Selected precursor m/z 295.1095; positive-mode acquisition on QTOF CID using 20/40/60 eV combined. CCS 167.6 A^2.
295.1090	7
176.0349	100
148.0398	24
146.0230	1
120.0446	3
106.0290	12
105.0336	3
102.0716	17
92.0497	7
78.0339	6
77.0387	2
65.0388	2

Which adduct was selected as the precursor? [M+H]+. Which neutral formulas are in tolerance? C8H19N6O2PS (-1.9 ppm), C14H15FN2O4 (+2.2 ppm), C9H16ClFN6O2 (+5.1 ppm), C12H12F2N6O (-6.3 ppm); 37 CHNOPSFCl formulas within 10 ppm. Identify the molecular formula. C14H15FN2O4. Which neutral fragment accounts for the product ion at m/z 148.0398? C6H10FNO2. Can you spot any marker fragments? 105.0336 = benzoyl; 77.0387 = phenyl. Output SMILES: C(O)C1CC(F)CN1C(=O)c1ccc2c(c1)NC(=O)CO2.
